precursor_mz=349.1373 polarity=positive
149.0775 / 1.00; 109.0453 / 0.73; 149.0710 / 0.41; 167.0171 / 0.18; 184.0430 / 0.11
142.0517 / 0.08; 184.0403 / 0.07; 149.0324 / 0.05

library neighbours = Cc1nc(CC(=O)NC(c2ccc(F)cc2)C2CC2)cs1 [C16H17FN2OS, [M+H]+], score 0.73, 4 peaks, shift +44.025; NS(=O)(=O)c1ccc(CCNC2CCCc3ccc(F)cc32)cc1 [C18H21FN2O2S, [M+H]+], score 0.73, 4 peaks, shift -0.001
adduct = [M+H]+
neutral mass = 348.1308
formula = C18H21FN2O2S
smiles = CC1Cc2ccc(F)cc2C1NCCc1ccc(S(N)(=O)=O)cc1
instrument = Bruker timsTOF Pro 2
collision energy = 40 eV
ccs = 253.9
